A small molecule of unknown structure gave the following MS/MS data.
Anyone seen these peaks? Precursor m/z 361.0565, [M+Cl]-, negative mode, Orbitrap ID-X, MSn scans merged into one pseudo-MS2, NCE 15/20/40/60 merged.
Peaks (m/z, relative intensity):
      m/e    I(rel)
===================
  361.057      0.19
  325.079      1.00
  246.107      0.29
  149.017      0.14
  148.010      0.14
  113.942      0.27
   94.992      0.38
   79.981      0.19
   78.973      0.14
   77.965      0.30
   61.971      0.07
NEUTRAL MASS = 326.0871
PRECURSOR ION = C13H18ClN4O2S2-
FRAGMENTS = 325.079 C13H17N4O2S2-, 246.107 C13H16N3S-, 94.992 H3N2O2S-, 79.981 H2NO2S-, 77.965 NO2S-
NEUTRAL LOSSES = ClH (hydrogen chloride) to 325.079
FORMULA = C13H18N4O2S2
RDBE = 7
GROUPS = sulfonamide; benzene ring; piperidine; thiazole
SMILES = c12ccccc1sc(N1CCCC(CNS(N)(=O)=O)C1)n2
